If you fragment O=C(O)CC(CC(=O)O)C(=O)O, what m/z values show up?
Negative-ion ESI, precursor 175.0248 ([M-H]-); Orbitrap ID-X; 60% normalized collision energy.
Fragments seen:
<pre>
picco 41.0028: 237 (C2HO-)
picco 44.9976: 116 (CHO2-)
picco 59.0133: 23 (C2H3O2-)
picco 69.0339: 999 (C4H5O-)
picco 71.0132: 176 (C3H3O2-)
picco 87.0445: 432 (C4H7O2-)
picco 113.0237: 41 (C5H5O3-)
</pre>
